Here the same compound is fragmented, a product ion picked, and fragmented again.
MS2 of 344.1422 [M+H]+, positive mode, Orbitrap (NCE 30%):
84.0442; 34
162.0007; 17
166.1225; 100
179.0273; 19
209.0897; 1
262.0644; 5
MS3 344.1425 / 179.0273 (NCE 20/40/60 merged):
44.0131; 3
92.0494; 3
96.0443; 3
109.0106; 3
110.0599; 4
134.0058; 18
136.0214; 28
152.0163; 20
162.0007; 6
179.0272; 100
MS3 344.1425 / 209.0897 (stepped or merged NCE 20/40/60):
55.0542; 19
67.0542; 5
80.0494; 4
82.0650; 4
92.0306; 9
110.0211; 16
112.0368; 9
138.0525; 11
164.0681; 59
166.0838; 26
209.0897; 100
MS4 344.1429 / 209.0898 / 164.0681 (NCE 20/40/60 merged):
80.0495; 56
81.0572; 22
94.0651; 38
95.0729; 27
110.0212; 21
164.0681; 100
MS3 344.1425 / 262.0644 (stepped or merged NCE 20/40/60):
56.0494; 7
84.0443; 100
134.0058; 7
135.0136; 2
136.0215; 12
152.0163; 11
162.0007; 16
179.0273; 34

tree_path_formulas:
C18H22N3O2S+, minus C10H15NO gives C8H7N2OS+
C18H22N3O2S+, minus C6H10 gives C12H12N3O2S+
{"formula": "C18H21N3O2S", "name": "N-(1-cyclohexyl-5-oxopyrrolidin-3-yl)thieno[3,2-b]pyridine-6-carboxamide", "smiles": "C1(=O)CC(NC(=O)c2cnc3ccsc3c2)CN1C1CCCCC1"}
